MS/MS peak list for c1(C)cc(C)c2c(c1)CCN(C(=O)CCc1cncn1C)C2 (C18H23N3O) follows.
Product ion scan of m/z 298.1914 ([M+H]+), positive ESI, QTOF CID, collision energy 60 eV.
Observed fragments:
95.061 (100, C5H7N2+), 109.077 (57, C6H9N2+), 137.071 (12, C7H9N2O+), 133.102 (11, C10H13+), 105.071 (7, C8H9+), 83.061 (6, C4H7N2+)
Ion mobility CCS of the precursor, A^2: 175.7
